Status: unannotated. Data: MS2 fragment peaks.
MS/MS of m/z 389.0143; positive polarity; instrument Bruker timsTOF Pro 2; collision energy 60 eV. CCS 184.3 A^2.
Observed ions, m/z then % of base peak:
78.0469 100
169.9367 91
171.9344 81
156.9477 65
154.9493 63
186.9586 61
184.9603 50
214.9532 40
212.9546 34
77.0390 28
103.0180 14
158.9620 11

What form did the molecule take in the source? [M+H]+. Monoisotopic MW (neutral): 388.0059. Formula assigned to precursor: C17H14BrN2O4+. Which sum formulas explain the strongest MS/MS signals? 212.9546 C8H6BrO2+; 184.9603 C7H6BrO+; 169.9367 C6H3BrO+; 154.9493 C6H4Br+; 103.0180 C7H3O+; 78.0469 C6H6+; 77.0390 C6H5+. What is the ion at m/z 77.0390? C6H5+. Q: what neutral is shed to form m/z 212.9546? C9H8N2O2. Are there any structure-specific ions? 77.0390 = phenyl. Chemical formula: C17H13BrN2O4. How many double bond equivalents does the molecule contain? 12. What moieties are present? amide, imide, methoxy, benzene ring, aryl bromide. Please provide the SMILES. COc1ccc(Br)c(C(=O)Nc2ccc3c(c2)C(=O)N(C)C3=O)c1.
